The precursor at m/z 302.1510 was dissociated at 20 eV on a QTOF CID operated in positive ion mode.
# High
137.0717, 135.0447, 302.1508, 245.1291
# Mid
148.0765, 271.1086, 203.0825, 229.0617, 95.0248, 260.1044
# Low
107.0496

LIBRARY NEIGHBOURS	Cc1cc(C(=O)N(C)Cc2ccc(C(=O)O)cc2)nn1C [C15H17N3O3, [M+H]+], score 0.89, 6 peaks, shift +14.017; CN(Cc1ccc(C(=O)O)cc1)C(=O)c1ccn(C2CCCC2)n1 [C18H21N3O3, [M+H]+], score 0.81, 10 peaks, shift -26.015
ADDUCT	[M+H]+
FORMULA	C16H19N3O3
GROUPS	carboxylic acid; amide; benzene ring; pyrazole
SMILES	CC(C)n1ccc(C(=O)N(C)Cc2ccc(C(=O)O)cc2)n1
